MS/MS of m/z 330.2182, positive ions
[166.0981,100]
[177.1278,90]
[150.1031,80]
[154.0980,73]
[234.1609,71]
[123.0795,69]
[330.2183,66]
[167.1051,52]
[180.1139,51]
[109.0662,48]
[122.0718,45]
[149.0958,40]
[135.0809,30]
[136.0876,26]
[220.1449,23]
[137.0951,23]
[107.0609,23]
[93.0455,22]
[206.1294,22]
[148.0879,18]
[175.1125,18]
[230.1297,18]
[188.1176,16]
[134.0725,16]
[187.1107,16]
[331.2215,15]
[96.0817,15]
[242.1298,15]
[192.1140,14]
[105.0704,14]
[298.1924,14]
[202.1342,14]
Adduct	[M+H]+
Formula	C19H27N3O2
Precursor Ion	C19H28N3O2+
Fragments	234.1609 C13H20N3O+; 180.1139 C9H14N3O+; 177.1278 C12H17O+; 166.0981 C8H12N3O+; 154.0980 C7H12N3O+; 150.1031 C8H12N3+; 123.0795 C8H11O+; 109.0662 C7H9O+
Groups	methoxy; piperidine; furan; pyrimidine
Smiles	CCc1ccc(C2CC(C)CCN2c2cc(C)nc(COC)n2)o1
Instrument	Bruker timsTOF Pro 2
Collision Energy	40 eV
Ccs	186.5
